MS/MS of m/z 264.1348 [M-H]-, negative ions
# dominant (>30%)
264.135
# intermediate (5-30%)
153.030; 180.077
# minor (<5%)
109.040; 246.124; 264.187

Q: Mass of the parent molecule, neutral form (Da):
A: 265.1426
Q: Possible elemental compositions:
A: C8H20ClN7O (+1.1 ppm), C7H20N7O2P (+1.8 ppm), C13H19N3O3 (-2.1 ppm), C13H22ClF2N (+4.5 ppm); 5 CHNOPSFCl formulas within 5 ppm
Q: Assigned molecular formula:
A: C13H19N3O3
Q: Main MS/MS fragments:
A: 246.124 C13H16N3O2-; 180.077 C8H10N3O2-
Q: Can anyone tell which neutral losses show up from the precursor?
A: H2O (water) to 246.124
Q: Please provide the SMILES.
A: CN(CC1(O)CCCC1)C(=O)c1cc(C(N)=O)c[nH]1
Q: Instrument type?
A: Orbitrap ID-X
Q: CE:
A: 20% (normalized)
